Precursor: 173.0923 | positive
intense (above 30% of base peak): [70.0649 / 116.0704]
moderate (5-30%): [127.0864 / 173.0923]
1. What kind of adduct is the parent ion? [M+H]+
2. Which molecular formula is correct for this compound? C7H12N2O3
3. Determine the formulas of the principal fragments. 127.0864 C6H11N2O+; 116.0704 C5H10NO2+; 70.0649 C4H8N+
4. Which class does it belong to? Carboxylic acids and derivatives / Amino acids, peptides, and analogues
5. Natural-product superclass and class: Amino acids and Peptides / Small peptides
6. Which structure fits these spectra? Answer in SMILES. NCC(=O)N1CCCC1C(=O)O
7. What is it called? Glycyl-L-proline
8. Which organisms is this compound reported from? Homo sapiens
9. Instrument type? Orbitrap ID-X
10. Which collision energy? merged NCE 20/30/60
